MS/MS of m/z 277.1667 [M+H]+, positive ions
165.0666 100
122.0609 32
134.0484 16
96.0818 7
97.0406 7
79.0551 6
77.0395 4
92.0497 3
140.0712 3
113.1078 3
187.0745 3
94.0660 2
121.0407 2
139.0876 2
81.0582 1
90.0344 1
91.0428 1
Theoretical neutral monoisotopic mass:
276.1586
Possible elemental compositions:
C14H20N4O2 (+2.9 ppm), C13H25ClN2O2 (-3.7 ppm), C14H28OS2 (+4.6 ppm), C9H21ClN8 (+6.0 ppm); 9 CHNOPSFCl formulas within 10 ppm
Determine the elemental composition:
C14H20N4O2
Main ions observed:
165.0666 C8H9N2O2+; 134.0484 C7H6N2O+; 122.0609 C7H8NO+; 96.0818 C6H10N+; 79.0551 C6H7+
What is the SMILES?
COCc1ccnc(NC(=O)N2CC3CCC3(N)C2)c1
What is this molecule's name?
rac-(1R,5S)-1-amino-N-[4-(methoxymethyl)pyridin-2-yl]-3-azabicyclo[3.2.0]heptane-3-carboxamide
Instrument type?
Bruker timsTOF Pro 2
Which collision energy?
40 eV
CCS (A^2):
169.3
